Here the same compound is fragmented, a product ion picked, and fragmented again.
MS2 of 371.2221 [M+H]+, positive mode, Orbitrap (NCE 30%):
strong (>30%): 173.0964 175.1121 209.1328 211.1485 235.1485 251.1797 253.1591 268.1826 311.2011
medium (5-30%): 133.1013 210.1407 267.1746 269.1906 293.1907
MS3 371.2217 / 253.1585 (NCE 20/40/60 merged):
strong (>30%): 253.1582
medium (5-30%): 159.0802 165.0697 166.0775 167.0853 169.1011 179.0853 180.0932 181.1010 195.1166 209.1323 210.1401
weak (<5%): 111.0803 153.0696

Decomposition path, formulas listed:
C23H31O4+, minus C5H10O3 gives C18H21O+
{"formula": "C23H30O4", "smiles": "CC(=O)OC1(C(C)=O)CCC2C3C=C(C)C4=CC(=O)CCC4C3CCC21C", "name": "Nomegestrol acetate"}
